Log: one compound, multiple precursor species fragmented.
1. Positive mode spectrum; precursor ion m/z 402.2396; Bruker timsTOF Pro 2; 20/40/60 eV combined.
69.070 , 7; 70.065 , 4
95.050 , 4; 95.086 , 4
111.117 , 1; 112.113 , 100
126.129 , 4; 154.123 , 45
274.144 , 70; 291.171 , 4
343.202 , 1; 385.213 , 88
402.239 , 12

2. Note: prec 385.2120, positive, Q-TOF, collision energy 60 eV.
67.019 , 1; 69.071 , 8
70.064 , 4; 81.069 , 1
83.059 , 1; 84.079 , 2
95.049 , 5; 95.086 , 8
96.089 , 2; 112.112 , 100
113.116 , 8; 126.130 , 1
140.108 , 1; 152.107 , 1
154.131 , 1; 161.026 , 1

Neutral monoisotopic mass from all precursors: 401.2323 from 402.2396 as [M+H]+; 401.2313 from 385.2120 as [M+H-NH3]+.
{"formula": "C22H31N3O4", "fragments": "from the [M+H-NH3]+ precursor, 112.112 C7H14N+, 95.086 C7H11+, 95.049 C6H7O+, 70.064 C4H8N+, 69.071 C5H9+", "smiles": "CC1CCCC(C)N1C(=O)COc1ccc(C(=O)NC2(CC(N)=O)CCC2)cc1"}
